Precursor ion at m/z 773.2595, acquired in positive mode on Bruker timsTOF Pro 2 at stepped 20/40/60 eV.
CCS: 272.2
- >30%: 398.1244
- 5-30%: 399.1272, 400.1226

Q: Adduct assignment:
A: [2M+Na]+
Q: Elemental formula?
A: C19H22ClN3O3
Q: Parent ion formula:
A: C38H44Cl2N6NaO6+
